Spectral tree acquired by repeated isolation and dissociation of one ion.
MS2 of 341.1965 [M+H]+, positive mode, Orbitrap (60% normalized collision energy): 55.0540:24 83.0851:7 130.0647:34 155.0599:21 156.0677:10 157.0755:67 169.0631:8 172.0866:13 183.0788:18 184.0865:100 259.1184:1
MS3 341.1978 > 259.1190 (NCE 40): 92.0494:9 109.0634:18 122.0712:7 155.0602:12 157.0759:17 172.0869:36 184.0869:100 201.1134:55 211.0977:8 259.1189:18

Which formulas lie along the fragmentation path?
C19H25N4O2+ -(C6H10)-> C13H15N4O2+
Formula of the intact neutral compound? C19H24N4O2
Connectivity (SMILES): O=C(COC1CCCCC1)N1CCc2[nH]cnc2C1c1cccnc1
